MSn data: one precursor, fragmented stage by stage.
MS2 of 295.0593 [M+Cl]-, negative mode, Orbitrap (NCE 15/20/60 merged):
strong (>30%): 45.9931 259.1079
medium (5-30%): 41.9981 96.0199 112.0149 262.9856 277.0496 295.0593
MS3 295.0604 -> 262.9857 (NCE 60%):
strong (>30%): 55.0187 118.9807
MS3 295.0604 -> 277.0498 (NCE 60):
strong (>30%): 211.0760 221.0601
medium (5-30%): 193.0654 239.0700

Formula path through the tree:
C12H12ClN4O3- -(H2O)-> C12H10ClN4O2-
FORMULA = C12H12N4O3
CLASS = Organic nitro compounds
NAME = Benznidazole
SMILES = O=C(Cn1ccnc1[N+](=O)[O-])NCc1ccccc1
